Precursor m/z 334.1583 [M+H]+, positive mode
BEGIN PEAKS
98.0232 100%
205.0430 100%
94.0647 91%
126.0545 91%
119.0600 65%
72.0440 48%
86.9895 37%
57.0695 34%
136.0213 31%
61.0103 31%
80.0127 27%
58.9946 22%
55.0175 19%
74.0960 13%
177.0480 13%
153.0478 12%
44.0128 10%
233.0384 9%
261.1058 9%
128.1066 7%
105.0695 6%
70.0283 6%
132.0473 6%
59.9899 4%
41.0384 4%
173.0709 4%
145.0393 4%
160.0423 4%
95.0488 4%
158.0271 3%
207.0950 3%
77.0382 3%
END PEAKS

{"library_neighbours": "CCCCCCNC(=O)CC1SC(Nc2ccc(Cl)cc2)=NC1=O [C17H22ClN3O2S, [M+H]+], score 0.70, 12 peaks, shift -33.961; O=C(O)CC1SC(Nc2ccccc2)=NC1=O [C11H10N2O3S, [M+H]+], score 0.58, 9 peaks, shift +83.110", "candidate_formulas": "C17H23N3O2S (-0.2 ppm), C11H22F3N3O5 (-0.4 ppm), C15H17F2N7 (-1.0 ppm), C14H27ClF3NS (+1.6 ppm); 24 CHNOPSFCl formulas within 5 ppm", "formula": "C17H23N3O2S", "precursor_ion": "C17H24N3O2S+", "smiles": "CCCCN1C(=O)C(CC(=O)NCC)SC1=Nc1ccccc1", "instrument": "Orbitrap ID-X", "collision_energy": "60% (normalized)"}
